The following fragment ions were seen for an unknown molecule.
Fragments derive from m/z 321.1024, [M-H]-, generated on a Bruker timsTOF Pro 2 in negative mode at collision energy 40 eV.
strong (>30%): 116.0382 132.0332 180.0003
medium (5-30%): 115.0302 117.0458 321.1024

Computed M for [M-H]-: 321.1024 + 1.0073 = 322.1097
Searched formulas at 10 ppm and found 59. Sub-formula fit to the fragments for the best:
C14H18N4O3S -0.9 ppm, 100%
C14H15F5N2O -2.4 ppm, 100%
C16H19ClN2O3 +3.9 ppm, 100%
Equal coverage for C14H18N4O3S and C14H15F5N2O in the MS/MS; the formula we report is C14H18N4O3S (-0.9 ppm, RDBE 8).
The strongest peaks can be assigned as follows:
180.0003 C7H4N2O2S-, loss of C7H13N2O
117.0458 C7H5N2-, loss of C7H12N2O3S
116.0382 C7H4N2-, loss of C7H13N2O3S
115.0302 C7H3N2-, loss of C7H14N2O3S
Proposed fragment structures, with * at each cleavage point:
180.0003 *S(=O)(=O)c1c[nH]c2ncccc12
117.0458 *c1c[nH]c2ncccc12
116.0382 *c1c[nH]c2ncccc12
115.0302 *c1c[nH]c2ncccc12
Hit: N-methyl-1-{1H-pyrrolo[2,3-b]pyridine-3-sulfonyl}piperidine-2-carboxamide, C14H18N4O3S, CNC(=O)C1CCCCN1S(=O)(=O)c1c[nH]c2ncccc12
